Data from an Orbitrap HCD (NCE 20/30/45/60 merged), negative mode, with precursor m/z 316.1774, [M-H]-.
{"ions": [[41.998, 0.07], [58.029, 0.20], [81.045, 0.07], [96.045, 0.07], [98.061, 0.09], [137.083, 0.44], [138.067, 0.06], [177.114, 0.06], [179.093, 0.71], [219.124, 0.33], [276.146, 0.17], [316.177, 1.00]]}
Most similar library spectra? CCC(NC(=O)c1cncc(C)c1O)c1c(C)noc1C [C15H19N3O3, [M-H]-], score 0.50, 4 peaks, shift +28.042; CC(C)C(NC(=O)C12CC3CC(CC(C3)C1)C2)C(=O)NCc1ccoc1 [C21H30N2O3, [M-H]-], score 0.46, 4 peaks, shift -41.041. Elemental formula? C16H23N5O2. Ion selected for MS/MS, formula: C16H22N5O2-. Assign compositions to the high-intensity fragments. 276.146 C13H18N5O2-, 219.124 C11H15N4O-, 179.093 C8H11N4O-, 137.083 C6H9N4-, 98.061 C5H8NO-, 81.045 C4H5N2-, 58.029 C2H4NO-, 41.998 CNO-. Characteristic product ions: 41.998 = cyanate. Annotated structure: O=C(CC1CCCC(=O)N1)NCc1nnc(C2CC2)n1C1CC1.
